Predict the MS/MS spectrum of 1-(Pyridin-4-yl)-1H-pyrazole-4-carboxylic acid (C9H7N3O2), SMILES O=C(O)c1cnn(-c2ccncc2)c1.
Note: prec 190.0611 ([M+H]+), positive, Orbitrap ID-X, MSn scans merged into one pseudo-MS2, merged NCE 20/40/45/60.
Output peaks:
190.061 100
172.051 9
146.071 3
145.040 42
144.056 11
119.060 24
117.057 4
111.031 3
105.045 2
95.060 14
92.049 4
79.042 35
78.034 5
65.038 5
52.031 5
52.018 3
